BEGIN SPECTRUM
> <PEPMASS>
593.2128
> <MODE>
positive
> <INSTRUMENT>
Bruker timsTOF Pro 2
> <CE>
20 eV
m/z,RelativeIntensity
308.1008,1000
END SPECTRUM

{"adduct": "[2M+Na]+", "formula": "C15H15N3O3", "fragments": "308.1008 C15H15N3NaO3+", "smiles": "O=C(O)CN(C(=O)c1cc(-c2ccccc2)[nH]n1)C1CC1"}
